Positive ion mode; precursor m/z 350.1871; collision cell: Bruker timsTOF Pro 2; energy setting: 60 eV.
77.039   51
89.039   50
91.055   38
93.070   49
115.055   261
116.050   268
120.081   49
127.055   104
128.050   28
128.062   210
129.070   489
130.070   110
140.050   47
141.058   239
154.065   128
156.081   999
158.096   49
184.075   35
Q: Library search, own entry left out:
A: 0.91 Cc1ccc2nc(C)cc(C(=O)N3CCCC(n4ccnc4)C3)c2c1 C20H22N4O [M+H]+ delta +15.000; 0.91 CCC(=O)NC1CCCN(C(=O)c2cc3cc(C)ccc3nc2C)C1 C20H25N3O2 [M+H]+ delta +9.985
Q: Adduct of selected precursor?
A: [M+H]+
Q: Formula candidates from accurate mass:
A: C21H23N3O2 (+2.3 ppm), C13H27F4N3OS (-3.6 ppm), C12H26F3N3O5 (-7.5 ppm), C14H28FN5S2 (+8.0 ppm), C16H21F2N7 (-8.1 ppm); 39 CHNOPSFCl formulas within 10 ppm
Q: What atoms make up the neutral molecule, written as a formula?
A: C21H23N3O2
Q: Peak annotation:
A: 156.081 C11H10N+; 141.058 C10H7N+; 116.050 C8H6N+
Q: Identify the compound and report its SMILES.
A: O(C)c1c(C)cnc(CNC(=O)c2cc3cc(C)ccc3nc2C)c1C
